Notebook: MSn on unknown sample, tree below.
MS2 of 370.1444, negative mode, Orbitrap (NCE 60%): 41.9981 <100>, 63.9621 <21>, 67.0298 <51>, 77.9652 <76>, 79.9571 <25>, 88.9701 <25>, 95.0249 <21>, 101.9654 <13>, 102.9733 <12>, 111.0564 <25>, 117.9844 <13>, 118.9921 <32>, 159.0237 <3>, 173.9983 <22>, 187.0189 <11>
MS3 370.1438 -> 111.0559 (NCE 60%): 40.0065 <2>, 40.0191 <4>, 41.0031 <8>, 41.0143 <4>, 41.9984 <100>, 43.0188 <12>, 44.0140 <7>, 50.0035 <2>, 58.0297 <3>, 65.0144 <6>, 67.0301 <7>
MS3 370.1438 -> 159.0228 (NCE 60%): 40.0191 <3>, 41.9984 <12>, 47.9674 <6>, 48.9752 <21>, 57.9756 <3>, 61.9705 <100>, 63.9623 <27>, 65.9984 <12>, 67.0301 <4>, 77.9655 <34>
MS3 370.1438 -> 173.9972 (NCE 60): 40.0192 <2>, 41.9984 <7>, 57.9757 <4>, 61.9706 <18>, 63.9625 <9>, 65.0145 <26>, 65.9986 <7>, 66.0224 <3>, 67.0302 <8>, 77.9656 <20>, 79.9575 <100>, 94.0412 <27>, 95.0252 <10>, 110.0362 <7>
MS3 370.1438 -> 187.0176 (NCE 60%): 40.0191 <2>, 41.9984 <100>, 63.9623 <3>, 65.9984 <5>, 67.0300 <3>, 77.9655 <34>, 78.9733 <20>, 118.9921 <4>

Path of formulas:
C16H24N3O5S- -(C11H17NO4S)-> C5H7N2O-
C16H24N3O5S- -(C11H17NO3)-> C5H7N2O2S-
C16H24N3O5S- -(C12H20O2)-> C4H4N3O3S-
C16H24N3O5S- -(C10H17NO2)-> C6H7N2O3S-
Q: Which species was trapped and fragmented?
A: [M-H]-
Q: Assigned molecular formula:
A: C16H25N3O5S
Q: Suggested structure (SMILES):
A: CC(C)C1CC(CC(=O)NS(=O)(=O)c2cnn3c2OCCC3)CCO1
